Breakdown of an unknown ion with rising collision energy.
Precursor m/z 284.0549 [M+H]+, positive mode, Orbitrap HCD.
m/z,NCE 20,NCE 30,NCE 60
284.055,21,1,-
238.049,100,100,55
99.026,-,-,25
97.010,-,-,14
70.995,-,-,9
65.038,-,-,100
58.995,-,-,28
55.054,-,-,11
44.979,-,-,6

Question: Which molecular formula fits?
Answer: C13H11F2NO2S
Question: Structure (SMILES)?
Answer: CC(C)(C(=O)O)c1csc(-c2c(F)cccc2F)n1
